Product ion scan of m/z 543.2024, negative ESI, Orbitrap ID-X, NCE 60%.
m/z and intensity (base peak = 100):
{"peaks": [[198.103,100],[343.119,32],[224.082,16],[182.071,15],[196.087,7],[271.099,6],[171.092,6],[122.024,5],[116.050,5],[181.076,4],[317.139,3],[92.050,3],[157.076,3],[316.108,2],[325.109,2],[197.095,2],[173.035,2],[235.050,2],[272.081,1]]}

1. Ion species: [M+HCOO]-
2. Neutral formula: C32H26N4O2
3. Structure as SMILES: Cc1nc2c([nH]1)CCN(C(=O)c1ccc(NC(=O)c3ccccc3-c3ccccc3)cc1)c1ccccc1-2
4. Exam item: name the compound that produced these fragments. Conivaptan
